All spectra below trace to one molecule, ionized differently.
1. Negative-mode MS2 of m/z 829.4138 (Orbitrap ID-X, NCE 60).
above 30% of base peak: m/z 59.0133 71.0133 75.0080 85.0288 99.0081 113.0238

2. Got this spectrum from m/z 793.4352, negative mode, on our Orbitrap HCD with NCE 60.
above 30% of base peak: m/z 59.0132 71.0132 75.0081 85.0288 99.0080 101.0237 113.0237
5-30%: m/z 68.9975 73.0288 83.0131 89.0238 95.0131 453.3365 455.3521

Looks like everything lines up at 794.4444 from 829.4138 as [M+Cl]-; 794.4425 from 793.4352 as [M-H]- neutral.
Q: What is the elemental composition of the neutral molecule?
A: C42H66O14
Q: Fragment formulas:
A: from the [M-H]- precursor, 113.0237 C5H5O3-; 99.0080 C4H3O3-; 85.0288 C4H5O2-; 71.0132 C3H3O2-; 59.0132 C2H3O2-
Q: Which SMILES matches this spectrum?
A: CC1(C)CCC2(C(=O)O)CCC3(C)C(=CCC4C5(C)CCC(OC6OC(C(=O)O)C(O)C(O)C6OC6OC(CO)C(O)C(O)C6O)C(C)(C)C5CCC43C)C2C1
Q: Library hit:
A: Zingibroside R1
Q: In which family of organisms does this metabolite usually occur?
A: Araliaceae
